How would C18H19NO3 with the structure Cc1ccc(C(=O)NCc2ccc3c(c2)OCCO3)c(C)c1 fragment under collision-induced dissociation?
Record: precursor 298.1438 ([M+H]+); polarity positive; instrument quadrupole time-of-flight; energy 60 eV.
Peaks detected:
high [above 30% of base peak]: 77.0388 [C6H5+] 105.0337 [C7H5O+] 123.0444 [C7H7O2+] 149.0601 [C9H9O2+]. mid [5-30%]: 79.0543 [C6H7+] 91.0544 [C7H7+] 93.0700 [C7H9+] 103.0545 [C8H7+] 105.0701 [C8H9+] 121.0651 [C8H9O+] 131.0494 [C9H7O+]. low [below 5%]: 133.0654 [C9H9O+] 134.0366 [C8H6O2+].
Ion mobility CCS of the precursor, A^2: 174.5
